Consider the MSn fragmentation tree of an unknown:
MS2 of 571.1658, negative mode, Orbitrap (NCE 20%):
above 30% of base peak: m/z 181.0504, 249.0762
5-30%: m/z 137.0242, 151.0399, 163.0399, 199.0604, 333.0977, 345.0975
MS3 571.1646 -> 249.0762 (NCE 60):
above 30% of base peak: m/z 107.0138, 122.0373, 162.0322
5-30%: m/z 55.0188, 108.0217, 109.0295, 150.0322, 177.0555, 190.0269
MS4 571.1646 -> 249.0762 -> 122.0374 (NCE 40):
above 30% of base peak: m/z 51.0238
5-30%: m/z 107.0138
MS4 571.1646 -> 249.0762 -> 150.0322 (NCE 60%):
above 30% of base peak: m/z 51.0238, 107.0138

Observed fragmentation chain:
C25H31O15- -(C12H18O10)-> C13H13O5- -(C6H7O3)-> C7H6O2-
C25H31O15- -(C12H18O10)-> C13H13O5- -(C5H7O2)-> C8H6O3-
Adduct	[M+HCOO]-
Formula	C24H30O13
Class	Tannins / Hydrolyzable tannins
Np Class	Terpenoids > Monoterpenoids > Iridoids monoterpenoids
Name	6-O-Veratroylcatalpol
Smiles	COc1ccc(C(=O)OC2C3C=COC(OC4OC(CO)C(O)C(O)C4O)C3C3(CO)OC23)cc1OC
